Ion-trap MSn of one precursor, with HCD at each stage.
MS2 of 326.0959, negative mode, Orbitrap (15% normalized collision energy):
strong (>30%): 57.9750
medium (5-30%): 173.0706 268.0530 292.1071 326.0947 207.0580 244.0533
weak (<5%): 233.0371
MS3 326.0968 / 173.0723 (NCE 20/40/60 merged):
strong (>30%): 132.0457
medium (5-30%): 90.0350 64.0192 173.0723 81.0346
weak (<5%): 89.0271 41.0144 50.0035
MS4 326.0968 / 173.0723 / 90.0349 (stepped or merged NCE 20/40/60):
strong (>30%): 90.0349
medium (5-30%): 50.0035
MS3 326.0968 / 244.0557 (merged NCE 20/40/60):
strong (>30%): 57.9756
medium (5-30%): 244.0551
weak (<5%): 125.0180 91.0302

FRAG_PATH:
C17H16N3O2S-, minus C7H7NOS gives C10H9N2O-, minus C4H5NO gives C6H4N-
C17H16N3O2S-, minus C5H6O gives C12H10N3OS-
Adduct: [M-H]-
Formula: C17H17N3O2S
Smiles: CC1=C(C(=O)Nc2ccccc2)C(c2ccc(C)o2)NC(=S)N1
